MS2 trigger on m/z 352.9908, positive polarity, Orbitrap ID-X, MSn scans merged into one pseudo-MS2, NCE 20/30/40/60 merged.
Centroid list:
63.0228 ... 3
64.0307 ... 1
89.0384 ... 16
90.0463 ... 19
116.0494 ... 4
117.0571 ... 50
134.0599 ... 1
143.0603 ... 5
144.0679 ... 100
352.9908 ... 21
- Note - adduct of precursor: [M+H]+
- Elemental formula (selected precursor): C15H11Cl2N2O2S+
- Annotation, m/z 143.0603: C9H7N2+
- Empirical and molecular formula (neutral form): C15H10Cl2N2O2S
- In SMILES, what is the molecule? O=S(=O)(Nc1cccc2cccnc12)c1ccc(Cl)c(Cl)c1
